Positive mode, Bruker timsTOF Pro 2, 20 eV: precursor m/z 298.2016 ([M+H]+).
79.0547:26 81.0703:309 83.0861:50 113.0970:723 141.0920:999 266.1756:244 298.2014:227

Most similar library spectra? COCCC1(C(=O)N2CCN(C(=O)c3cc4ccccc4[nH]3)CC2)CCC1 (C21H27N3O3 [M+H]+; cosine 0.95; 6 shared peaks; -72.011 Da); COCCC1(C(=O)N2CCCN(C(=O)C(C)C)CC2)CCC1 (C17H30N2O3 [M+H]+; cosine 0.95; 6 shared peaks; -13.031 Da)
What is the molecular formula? C16H27NO4
Which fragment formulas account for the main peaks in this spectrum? 141.0920 C8H13O2+; 113.0970 C7H13O+; 81.0703 C6H9+
Functional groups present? carboxylic acid, amide, methoxy, piperidine
Inferred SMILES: C(CC1CCCN(C(=O)C2(CCOC)CCC2)C1)C(=O)O
